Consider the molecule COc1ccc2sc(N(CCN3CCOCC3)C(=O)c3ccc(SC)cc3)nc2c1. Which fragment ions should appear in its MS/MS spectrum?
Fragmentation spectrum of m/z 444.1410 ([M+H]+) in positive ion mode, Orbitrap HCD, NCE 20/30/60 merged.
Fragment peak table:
TALL: [151.0211]
MEDIUM: [114.0912,123.0260,357.0725,444.1408]
SHORT: [44.9791,70.0648,79.0539,141.0367]
